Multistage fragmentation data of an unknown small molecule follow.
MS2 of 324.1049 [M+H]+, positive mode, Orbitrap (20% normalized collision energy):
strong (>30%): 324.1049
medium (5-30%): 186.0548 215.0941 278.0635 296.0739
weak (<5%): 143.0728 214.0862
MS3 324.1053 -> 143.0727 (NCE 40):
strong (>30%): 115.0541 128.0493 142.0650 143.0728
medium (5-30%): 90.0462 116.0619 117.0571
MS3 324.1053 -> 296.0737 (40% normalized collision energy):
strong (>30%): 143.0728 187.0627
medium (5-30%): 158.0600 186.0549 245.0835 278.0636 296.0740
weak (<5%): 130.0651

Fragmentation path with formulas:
C19H18NO2S+ -(C9H9O2S)-> C10H9N+
C19H18NO2S+ -(C2H4)-> C17H14NO2S+
{"formula": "C19H17NO2S", "smiles": "n1c(CSc2ccccc2)c(C(=O)OCC)cc2ccccc12", "name": "ethyl 2-[(phenylsulfanyl)methyl]-3-quinolinecarboxylate"}
